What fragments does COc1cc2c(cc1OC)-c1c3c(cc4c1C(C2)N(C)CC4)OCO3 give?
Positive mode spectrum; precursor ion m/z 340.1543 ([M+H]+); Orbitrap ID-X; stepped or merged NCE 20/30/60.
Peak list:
Abundant [above 30% of base peak]:
309.112 [C19H17O4+],279.102 [C18H15O3+],251.107 [C17H15O2+]
Less abundant [5-30%]:
340.154 [C20H22NO4+],278.094 [C18H14O3+],264.078 [C17H12O3+],248.083 [C17H12O2+],247.075 [C17H11O2+],236.083 [C16H12O2+],235.075 [C16H11O2+],220.088 [C16H12O+],219.081 [C16H11O+],208.088 [C15H12O+],207.080 [C15H11O+]
Low abundance [below 5%]:
277.086 [C18H13O3+],263.070 [C17H11O3+],249.055 [C16H9O3+],233.060 [C16H9O2+],221.060 [C15H9O2+],191.085 [C15H11+]
